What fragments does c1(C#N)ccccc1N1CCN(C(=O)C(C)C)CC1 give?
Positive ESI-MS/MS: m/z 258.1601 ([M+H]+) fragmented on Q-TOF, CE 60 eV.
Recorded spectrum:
strong (>30%): 77.039 [C6H5+] 91.055 104.051 [C7H6N+] 117.058 [C8H7N+] 118.066 [C8H8N+] 128.051 [C9H6N+] 131.061 [C8H7N2+] 145.077 [C9H9N2+]
